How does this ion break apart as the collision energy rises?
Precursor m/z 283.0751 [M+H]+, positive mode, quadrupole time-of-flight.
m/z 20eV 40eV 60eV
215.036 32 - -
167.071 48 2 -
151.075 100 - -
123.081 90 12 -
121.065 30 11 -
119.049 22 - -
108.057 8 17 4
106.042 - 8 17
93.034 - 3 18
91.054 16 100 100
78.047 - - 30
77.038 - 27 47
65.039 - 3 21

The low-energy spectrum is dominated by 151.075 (C9H11O2+), the high-energy spectrum by 91.054 (C7H7+).
- Write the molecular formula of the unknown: C12H14N2O4S
- Structure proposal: COc1cc(S(=O)(=O)n2cccn2)c(OC)cc1C
